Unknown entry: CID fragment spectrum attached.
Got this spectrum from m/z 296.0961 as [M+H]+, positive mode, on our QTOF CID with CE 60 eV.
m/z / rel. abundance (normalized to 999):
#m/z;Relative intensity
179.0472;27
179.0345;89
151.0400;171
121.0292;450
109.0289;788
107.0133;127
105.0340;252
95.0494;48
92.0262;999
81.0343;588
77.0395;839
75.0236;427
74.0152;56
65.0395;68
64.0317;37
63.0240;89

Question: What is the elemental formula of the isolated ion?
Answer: C14H18NO4S+
Question: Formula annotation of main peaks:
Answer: 92.0262 C6H4O+; 81.0343 C5H5O+; 77.0395 C6H5+
Question: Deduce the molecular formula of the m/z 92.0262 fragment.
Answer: C6H4O+
Question: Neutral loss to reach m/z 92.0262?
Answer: C8H14NO3S
Question: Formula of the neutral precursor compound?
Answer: C14H17NO4S
Question: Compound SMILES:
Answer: CC1CN(C(=O)c2cccc(OCC(=O)O)c2)CCS1
